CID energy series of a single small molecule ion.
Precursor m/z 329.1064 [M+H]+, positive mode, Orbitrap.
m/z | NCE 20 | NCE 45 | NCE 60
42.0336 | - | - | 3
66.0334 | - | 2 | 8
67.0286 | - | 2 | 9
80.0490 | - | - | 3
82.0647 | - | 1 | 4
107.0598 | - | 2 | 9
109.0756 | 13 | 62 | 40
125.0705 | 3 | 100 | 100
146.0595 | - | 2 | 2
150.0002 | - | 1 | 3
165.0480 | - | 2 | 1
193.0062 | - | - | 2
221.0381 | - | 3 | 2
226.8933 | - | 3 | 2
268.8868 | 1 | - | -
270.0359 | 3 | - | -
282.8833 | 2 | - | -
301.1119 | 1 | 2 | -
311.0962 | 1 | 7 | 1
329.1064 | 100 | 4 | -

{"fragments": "109.0756 C6H9N2+", "formula": "C16H16N4O2S", "smiles": "N(C(=O)c1nc(C)cc(C)n1)c1nc2ccc(OCC)cc2s1"}
